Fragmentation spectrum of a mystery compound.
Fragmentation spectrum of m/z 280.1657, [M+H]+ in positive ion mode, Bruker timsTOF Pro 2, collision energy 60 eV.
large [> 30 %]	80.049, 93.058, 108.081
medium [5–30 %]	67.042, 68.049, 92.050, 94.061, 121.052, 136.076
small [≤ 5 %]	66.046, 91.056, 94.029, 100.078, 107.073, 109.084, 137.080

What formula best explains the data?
C14H21N3O3
Give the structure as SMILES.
CC(C)c1[nH]ccc1C(=O)N1CCCC(O)(C(N)=O)C1
